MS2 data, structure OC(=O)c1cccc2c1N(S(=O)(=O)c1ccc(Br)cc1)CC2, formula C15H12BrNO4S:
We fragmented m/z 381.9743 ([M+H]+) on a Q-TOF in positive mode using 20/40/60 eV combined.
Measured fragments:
145.053 100 C9H7NO+
163.064 81
117.059 20
144.047 10
144.043 9 C9H6NO+
142.077 8
117.054 7
90.048 5
116.052 4
Collision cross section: 247.5
